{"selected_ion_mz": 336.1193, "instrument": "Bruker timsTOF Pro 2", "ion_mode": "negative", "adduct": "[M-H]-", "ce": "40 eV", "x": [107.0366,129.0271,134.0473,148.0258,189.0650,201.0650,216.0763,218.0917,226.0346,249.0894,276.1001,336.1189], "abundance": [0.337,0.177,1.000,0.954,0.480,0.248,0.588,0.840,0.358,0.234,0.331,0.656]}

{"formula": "C14H14F3N7", "smiles": "FC(F)(F)c1cnc(C2CCCN(c3cncc4nncn34)C2)[nH]1", "name": "1-{[1,2,4]triazolo[4,3-a]pyrazin-5-yl}-3-[5-(trifluoromethyl)-1H-imidazol-2-yl]piperidine"}
